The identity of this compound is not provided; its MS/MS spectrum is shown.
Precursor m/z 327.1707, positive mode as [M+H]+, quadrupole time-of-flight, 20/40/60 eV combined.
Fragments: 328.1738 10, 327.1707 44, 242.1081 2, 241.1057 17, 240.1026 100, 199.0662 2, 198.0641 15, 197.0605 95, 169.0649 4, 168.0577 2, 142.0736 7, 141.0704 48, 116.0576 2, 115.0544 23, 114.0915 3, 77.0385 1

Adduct [M+H]+ -> M = 327.1707 - 1.0073 = 326.1634 Da
For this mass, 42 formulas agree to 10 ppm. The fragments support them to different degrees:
C12H22N8OS -0.9 ppm, 82%
C19H22N2O3 +1.2 ppm, 85%
C9H20F2N8O3 +2.4 ppm, 78%
C12H19FN8O2 +5.9 ppm, 84%
Best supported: C19H22N2O3, mass error +1.2 ppm, RDBE 10.
Reading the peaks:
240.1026 C15H14NO2+, loss of morpholine (C4H9NO)
197.0605 C13H9O2+, loss of C6H14N2O
169.0649 C12H9O+, loss of C7H14N2O2
141.0704 C11H9+, loss of C8H14N2O3
Possible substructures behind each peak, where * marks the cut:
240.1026 *CCNC(=O)c1ccc(Oc2ccccc2)cc1
197.0605 *C(=O)c1ccc(Oc2ccccc2)cc1
169.0649 *c1ccc(Oc2ccccc2)cc1
Confirmed: O=C(NCCN1CCOCC1)c1ccc(Oc2ccccc2)cc1 (C19H22N2O3).
